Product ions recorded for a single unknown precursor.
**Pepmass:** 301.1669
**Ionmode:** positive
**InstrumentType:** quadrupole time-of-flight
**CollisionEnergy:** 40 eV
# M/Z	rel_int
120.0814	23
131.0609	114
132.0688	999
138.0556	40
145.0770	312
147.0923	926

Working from [M+H]+: M = 301.1669 - 1.0073 = 300.1596 Da.
formula_candidates=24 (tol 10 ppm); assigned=C16H20N4O2; error=+3.3 ppm; rdbe=9
Diagnostic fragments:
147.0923 C9H11N2+, loss of C7H10N2O2
145.0770 C9H9N2+, loss of C7H12N2O2
138.0556 C7H8NO2+, loss of C9H13N3
132.0688 C8H8N2+, loss of C8H13N2O2
131.0609 C8H7N2+, loss of C8H14N2O2
Spectrum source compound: Cc1ccnc(C(NC(=O)c2cc(C(C)C)on2)C2CC2)n1, C16H20N4O2.
